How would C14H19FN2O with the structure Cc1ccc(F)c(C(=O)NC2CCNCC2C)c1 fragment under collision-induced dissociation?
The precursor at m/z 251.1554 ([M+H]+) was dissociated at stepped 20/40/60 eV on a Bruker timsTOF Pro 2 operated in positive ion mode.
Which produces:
83.030 5
98.097 72 C6H12N+
109.045 15 C7H6F+
137.041 28 C8H6FO+
154.067 6 C8H9FNO+
234.130 3 C14H17FNO+
251.156 100 C14H20FN2O+
